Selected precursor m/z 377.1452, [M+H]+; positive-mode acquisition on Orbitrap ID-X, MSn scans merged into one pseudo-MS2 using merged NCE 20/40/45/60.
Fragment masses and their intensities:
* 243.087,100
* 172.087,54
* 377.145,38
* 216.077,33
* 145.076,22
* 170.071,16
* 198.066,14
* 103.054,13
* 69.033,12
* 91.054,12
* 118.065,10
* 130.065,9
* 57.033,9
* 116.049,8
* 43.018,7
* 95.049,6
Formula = C17H20N4O6
Name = riboflavin
Smiles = Cc1cc2nc3c(=O)[nH]c(=O)nc-3n(CC(O)C(O)C(O)CO)c2cc1C
